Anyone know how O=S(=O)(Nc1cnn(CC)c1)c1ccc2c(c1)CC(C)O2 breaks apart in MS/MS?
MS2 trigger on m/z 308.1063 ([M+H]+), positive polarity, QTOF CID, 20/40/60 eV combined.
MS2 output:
	69.045 4
	96.056 29
	110.072 32
	133.065 9
	149.060 6
	181.032 6
	197.027 8
	308.107 100
Ion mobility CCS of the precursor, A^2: 178.8
